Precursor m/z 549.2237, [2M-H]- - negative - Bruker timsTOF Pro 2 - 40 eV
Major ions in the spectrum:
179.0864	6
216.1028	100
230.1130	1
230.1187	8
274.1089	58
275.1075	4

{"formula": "C15H17NO4", "fragments": "274.1089 C15H16NO4-; 230.1187 C14H16NO2-; 216.1028 C13H14NO2-", "smiles": "O=C(O)COc1cccc(C(=O)NCC2CC=CC2)c1"}
